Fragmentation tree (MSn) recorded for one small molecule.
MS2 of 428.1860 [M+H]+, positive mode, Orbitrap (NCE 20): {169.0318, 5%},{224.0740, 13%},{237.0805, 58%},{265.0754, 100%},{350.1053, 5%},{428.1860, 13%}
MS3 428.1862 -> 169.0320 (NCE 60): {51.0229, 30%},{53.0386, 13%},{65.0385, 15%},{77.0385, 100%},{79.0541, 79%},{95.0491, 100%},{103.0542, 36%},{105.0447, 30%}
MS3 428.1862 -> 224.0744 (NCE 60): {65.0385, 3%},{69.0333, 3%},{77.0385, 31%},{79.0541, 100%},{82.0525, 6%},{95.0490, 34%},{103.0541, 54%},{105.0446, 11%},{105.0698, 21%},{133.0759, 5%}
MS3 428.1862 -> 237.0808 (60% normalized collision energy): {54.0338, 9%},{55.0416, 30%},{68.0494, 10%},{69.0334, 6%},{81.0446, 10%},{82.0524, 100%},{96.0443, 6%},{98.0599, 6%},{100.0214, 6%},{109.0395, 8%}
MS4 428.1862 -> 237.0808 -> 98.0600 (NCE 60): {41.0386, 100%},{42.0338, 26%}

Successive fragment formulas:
C20H26N7O2S+ -(C10H13N3O)-> C10H13N4OS+ -(C5H5N3S)-> C5H8NO+
{"formula": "C20H25N7O2S", "smiles": "C1CN(C(=O)C2CCCN2c2nnc(N3CCCC3=O)s2)CCN1c1ccccn1"}
